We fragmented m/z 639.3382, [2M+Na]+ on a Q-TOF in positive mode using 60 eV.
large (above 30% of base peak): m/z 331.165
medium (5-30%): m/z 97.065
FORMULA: C16H24N2O4
GROUPS: amide; morpholine
SMILES: C1N(C(=O)c2cc(CCC)on2)CC(C)OC12CCCOC2
NAME: 2-methyl-4-(5-propyl-1,2-oxazole-3-carbonyl)-1,8-dioxa-4-azaspiro[5.5]undecane
